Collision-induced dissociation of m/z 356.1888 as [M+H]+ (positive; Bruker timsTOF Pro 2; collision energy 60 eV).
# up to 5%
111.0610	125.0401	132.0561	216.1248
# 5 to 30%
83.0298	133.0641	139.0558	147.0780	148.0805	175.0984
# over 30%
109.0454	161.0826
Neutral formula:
C19H22FN5O
Groups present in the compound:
methoxy; tertiary amine; aniline nitrogen; benzene ring; pyridine; piperazine; pyrazole
Top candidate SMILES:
COc1ccc(F)cc1CN1CCN(c2ccnc3c2cnn3C)CC1
